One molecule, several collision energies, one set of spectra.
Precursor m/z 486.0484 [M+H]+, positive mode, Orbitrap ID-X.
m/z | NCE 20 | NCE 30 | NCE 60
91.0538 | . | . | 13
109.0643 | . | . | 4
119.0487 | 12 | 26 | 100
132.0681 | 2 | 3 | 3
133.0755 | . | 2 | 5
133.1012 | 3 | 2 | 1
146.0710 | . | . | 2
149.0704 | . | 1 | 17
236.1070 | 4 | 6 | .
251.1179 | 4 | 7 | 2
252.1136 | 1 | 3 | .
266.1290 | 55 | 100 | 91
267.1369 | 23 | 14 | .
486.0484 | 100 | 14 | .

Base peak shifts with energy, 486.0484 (C22H21BrN3O3S+) first, then 119.0487 (C8H7O+) at the top of the ramp.
Fragments: 266.1290 C16H16N3O+; 119.0487 C8H7O+; 91.0538 C7H7+
Formula: C22H20BrN3O3S
Smiles: CC(=NNS(=O)(=O)c1ccc(Br)cc1)c1ccc(NC(=O)c2ccccc2C)cc1
